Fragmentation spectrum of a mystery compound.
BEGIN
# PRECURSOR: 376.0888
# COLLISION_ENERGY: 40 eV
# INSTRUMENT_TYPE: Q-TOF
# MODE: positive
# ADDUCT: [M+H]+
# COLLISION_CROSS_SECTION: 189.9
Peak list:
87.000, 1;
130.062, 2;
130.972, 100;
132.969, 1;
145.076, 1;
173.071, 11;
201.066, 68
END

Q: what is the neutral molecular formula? C18H18ClN3O2S
Give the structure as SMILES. CCN(Cc1ccc(Cl)s1)C(=O)c1ccc2[nH]c(=O)n(C3CC3)c2c1
